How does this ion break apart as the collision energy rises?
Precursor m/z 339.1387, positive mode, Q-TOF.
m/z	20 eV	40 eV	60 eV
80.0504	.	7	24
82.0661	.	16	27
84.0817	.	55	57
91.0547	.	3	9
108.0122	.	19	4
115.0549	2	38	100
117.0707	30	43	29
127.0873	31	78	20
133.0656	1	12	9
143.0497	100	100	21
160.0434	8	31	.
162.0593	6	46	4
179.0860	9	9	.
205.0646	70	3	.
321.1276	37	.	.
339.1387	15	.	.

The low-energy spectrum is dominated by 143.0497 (C10H7O+), the high-energy spectrum by 115.0549 (C9H7+).
Question: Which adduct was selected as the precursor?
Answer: [M+H]+
Question: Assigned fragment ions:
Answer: 321.1276 C16H21N2O3S+, 162.0593 C6H12NO2S+, 160.0434 C6H10NO2S+, 143.0497 C10H7O+, 133.0656 C9H9O+, 127.0873 C6H11N2O+, 117.0707 C9H9+, 115.0549 C9H7+
Question: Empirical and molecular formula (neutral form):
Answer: C16H22N2O4S
Question: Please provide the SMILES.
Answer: CS(=O)(=O)N1CCC(CNC(=O)C2(O)Cc3ccccc3C2)C1
